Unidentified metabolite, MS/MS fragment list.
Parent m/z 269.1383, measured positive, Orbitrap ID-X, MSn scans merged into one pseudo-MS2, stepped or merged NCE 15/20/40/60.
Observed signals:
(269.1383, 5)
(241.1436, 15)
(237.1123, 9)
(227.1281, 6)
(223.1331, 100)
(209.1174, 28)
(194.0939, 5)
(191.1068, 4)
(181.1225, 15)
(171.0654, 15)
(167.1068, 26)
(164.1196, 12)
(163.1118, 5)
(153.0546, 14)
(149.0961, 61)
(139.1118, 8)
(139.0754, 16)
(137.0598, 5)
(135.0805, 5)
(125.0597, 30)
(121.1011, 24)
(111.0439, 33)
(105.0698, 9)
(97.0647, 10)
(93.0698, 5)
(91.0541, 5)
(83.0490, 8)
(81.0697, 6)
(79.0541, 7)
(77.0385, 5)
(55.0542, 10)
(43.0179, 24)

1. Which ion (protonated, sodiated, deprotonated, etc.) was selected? [M+H-H2O]+
2. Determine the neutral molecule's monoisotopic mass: 286.1416
3. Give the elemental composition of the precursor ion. C14H21O5+
4. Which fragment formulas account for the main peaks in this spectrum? 223.1331 C13H19O3+; 209.1174 C12H17O3+; 149.0961 C10H13O+; 125.0597 C7H9O2+; 111.0439 C6H7O2+
5. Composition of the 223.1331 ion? C13H19O3+
6. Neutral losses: CH2O2 (formic acid (or H2O + CO)) to 223.1331
7. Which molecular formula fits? C14H22O6
8. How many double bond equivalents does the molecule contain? 4
9. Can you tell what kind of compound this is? Fatty Acyls / Fatty alcohols
10. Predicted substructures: ester; lactone; ketone; alcohol; methoxy
11. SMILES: C1(C)(O)OC(=O)C(CC(=O)C(C)(CC)C(=O)OC)C1C
12. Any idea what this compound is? methyl 2-ethyl-4-[(3R,4R,5S)-5-hydroxy-4,5-dimethyl-2-oxooxolan-3-yl]-2-methyl-3-oxobutanoate
